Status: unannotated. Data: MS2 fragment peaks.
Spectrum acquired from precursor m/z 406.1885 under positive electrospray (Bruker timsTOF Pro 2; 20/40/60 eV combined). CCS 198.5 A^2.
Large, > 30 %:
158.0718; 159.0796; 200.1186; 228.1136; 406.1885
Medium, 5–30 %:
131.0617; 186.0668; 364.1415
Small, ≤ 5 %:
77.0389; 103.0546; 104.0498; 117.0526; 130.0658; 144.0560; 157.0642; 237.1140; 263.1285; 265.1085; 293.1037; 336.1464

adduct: [M+H]+
neutral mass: 405.1801
precursor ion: C22H24N5O3+
fragments: 228.1136 C13H14N3O+, 200.1186 C12H14N3+, 158.0718 C9H8N3+
diagnostic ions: 77.0389 = phenyl
formula: C22H23N5O3
rdbe: 14
groups: amide, benzene ring, pyridine, pyrazole
smiles: CC(C)n1ncc2c(C(=O)N3CC(C(N)=O)Oc4ccccc43)cc(C3CC3)nc21
